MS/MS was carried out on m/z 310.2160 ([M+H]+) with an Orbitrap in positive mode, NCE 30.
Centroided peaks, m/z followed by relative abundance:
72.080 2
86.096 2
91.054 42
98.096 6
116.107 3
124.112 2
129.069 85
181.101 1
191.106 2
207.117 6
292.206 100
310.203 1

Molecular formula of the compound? C21H27NO
Structure, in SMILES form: OC(CCCN1CCCCC1)(c1ccccc1)c1ccccc1
Record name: Diphenidol
